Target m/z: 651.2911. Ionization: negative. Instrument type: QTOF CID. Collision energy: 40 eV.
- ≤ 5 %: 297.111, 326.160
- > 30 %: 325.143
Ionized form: [2M-H]-. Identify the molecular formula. C16H18N6O2. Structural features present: pyridine, imidazole, pyrimidine. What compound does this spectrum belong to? 3-methyl-8-({[1-(pyridin-2-yl)cyclobutyl]methyl}amino)-2,3,6,9-tetrahydro-1H-purine-2,6-dione. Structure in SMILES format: c1ccnc(C2(CNc3nc4c(=O)[nH]c(=O)n(C)c4[nH]3)CCC2)c1.
